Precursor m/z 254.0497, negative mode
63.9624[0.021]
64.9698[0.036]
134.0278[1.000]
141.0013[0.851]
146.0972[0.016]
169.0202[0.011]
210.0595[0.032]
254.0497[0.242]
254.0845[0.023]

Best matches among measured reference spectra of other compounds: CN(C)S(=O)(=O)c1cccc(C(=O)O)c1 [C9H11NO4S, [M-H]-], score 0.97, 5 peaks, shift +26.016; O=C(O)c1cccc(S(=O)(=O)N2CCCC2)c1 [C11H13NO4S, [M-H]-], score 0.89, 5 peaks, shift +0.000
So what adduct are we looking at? [M-H]-
Candidate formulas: C10H11FN3O2P (-1.2 ppm), C11H13NO4S (+1.8 ppm), C11H11ClFN3O (-1.9 ppm), C12H9N5S (-3.5 ppm), C6H8F3N5O3 (-3.7 ppm); 10 CHNOPSFCl formulas within 5 ppm
Assigned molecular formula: C11H13NO4S
Write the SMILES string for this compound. C=CCN(C)S(=O)(=O)c1cccc(C(=O)O)c1
Compound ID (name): 3-[methyl(prop-2-en-1-yl)sulfamoyl]benzoic acid
Instrument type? Orbitrap ID-X
CE: NCE 20%
